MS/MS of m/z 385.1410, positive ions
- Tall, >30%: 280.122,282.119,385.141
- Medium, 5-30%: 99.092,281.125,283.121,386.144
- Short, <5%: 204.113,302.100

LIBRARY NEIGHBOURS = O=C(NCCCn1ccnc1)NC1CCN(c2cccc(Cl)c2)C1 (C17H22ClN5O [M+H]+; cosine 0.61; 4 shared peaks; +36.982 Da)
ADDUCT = [M+Na]+
CANDIDATE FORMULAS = C18H23ClN4O2 (+2.3 ppm), C21H19FN4O (-6.9 ppm), C15H23FN2O7 (+7.9 ppm), C11H22N8O4S (+9.1 ppm); 87 CHNOPSFCl formulas within 10 ppm
FORMULA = C18H23ClN4O2
PRECURSOR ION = C18H23ClN4NaO2+
FRAGMENTS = 280.122 C14H19ClN3O+; 204.113 C11H14N3O+; 99.092 C5H11N2+
SMILES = Cc1cc(CN2CCN(C(=O)NC(C)c3cccc(Cl)c3)CC2)no1
INSTRUMENT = Bruker timsTOF Pro 2
COLLISION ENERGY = 20 eV
CCS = 179.0
